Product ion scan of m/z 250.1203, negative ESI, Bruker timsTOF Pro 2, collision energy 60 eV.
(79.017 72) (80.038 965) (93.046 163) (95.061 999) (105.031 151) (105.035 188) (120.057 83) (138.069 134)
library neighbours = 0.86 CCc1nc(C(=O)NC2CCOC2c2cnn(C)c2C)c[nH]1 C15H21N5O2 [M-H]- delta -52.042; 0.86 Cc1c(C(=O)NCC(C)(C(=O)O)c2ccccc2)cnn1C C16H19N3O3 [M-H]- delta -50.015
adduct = [M-H]-
formula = C12H17N3O3
fragments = 138.069 C6H8N3O-, 120.057 C6H6N3-, 95.061 C5H7N2-, 93.046 C5H5N2-, 80.038 C4H4N2-, 79.017 C5H3O-
smiles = CCc1cc(C(=O)NC2(CC(=O)O)CCC2)n[nH]1
